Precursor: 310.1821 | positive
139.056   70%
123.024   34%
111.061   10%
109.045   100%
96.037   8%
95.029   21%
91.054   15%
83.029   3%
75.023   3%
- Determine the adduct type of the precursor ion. [M+H]+
- Formula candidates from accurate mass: C17H24FNO3 (+2.6 ppm), C14H29Cl2N3 (+3.1 ppm), C14H28FNO3S (-8.3 ppm), C12H22F3N5O (-9.1 ppm); 19 CHNOPSFCl formulas within 10 ppm
- Composition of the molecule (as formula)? C17H24FNO3
- Product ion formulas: 139.056 C8H8FO+, 123.024 C7H4FO+, 109.045 C7H6F+
- Sum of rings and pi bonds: 6
- Which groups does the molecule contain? ester; methoxy; tertiary amine; benzene ring; aryl fluoride
- What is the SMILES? COC(=O)C(c1ccc(F)cc1)N(C)CCC1CCOCC1
- Instrument: Bruker timsTOF Pro 2
- Collision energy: 60 eV
- Collision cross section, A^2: 174.6
